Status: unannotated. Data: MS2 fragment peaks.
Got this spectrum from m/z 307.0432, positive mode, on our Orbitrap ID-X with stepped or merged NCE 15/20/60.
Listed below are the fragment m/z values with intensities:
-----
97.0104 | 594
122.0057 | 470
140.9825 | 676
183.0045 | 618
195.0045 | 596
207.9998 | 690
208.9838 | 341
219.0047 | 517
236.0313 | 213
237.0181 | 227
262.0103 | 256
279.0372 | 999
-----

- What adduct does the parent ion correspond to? [M+H]+
- Monoisotopic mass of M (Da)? 306.0358
- What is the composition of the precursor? C11H11N6OS2+
- Exercise: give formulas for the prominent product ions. 219.0047 C10H7N2S2+; 208.9838 C8H5N2OS2+; 195.0045 C8H7N2S2+; 183.0045 C7H7N2S2+
- Proposed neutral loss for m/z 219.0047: CH4N4O
- Best-fit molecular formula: C11H10N6OS2
- RDBE: 10
- Structural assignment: O=C(CCn1cnnn1)Nc1nc(-c2cccs2)cs1
